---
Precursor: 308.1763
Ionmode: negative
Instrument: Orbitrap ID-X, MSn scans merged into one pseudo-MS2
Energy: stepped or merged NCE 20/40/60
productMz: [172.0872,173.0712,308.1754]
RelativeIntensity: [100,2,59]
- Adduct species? [M-H]-
- Candidate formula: C19H23N3O
- State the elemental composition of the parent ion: C19H22N3O-
- Exercise: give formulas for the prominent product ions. 172.0872 C10H10N3-
- Seeing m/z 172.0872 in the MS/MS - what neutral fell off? C9H12O
- Which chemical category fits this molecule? Benzodiazines
- Identify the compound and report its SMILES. C1C2CCC(C2)C1CC(=O)Nc1ccc2nc(C)c(C)nc2c1
